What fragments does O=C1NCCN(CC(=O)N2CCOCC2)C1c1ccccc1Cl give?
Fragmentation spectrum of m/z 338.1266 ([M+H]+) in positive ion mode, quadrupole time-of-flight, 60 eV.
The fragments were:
mass	relative abundance
77.038	79
88.076	181
100.076	999
103.054	494
125.015	526
130.065	288
131.072	150
137.017	79
138.011	77
139.031	576
147.092	76
166.042	457
195.068	215
CCS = 175.1
